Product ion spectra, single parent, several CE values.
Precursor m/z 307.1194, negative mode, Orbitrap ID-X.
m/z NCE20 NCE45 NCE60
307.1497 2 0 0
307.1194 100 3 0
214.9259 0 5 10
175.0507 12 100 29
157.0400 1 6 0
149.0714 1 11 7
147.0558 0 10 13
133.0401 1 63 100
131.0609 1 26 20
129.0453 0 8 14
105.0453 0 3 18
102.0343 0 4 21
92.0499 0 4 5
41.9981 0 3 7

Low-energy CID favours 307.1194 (C17H15N4O2-), whereas high-energy CID favours 133.0401 (C7H5N2O-).
Precursor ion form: [M-H]-. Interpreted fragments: 175.0507 C9H7N2O2-; 149.0714 C8H9N2O-; 147.0558 C8H7N2O-; 133.0401 C7H5N2O-; 131.0609 C8H7N2-; 129.0453 C8H5N2-; 105.0453 C6H5N2-; 102.0343 C7H4N-. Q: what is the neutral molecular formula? C17H16N4O2. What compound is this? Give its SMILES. CC(=O)Nc1ccc(NC(=O)c2cccc3ncn(C)c23)cc1.
